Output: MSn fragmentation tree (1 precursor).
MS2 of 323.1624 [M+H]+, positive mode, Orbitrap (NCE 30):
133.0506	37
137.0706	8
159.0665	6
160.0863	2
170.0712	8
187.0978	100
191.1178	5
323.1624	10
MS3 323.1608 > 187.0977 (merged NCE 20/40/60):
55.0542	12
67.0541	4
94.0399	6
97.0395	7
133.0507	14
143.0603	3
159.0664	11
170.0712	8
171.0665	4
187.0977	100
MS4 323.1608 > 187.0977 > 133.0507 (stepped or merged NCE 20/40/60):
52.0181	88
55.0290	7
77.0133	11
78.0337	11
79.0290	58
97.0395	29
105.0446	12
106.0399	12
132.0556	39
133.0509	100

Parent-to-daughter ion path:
C17H19N6O+ -(C7H8N2O)-> C10H11N4+ -(C4H6)-> C6H5N4+
Formula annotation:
C17H18N6O
Best-matching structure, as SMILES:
N#Cc1nccnc1N1CCC(COc2ccc(C3CC3)nn2)C1
